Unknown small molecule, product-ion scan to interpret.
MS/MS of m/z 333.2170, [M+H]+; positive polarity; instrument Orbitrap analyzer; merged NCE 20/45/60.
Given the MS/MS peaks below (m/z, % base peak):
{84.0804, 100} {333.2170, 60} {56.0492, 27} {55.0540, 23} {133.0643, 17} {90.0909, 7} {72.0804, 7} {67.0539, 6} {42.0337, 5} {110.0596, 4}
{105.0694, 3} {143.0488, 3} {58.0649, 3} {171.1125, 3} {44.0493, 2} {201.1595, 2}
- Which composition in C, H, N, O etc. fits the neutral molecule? C19H28N2O3
- RDBE: 7
- Proposed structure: C(CCO)N(C)C1CCN(C(=O)C2(O)Cc3ccccc3C2)CC1
